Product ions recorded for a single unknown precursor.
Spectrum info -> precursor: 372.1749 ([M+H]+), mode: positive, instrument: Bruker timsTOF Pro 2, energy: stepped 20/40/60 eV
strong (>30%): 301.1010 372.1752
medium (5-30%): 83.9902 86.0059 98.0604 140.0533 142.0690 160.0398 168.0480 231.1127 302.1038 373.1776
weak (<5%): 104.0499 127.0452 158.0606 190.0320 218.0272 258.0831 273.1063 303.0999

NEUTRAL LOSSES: C4H9N (pyrrolidine) to 301.1010
FORMULA: C20H25N3O2S
SMILES: Cc1c(NC(=O)c2cnc(C(C)(C)C)s2)cccc1C(=O)N1CCCC1
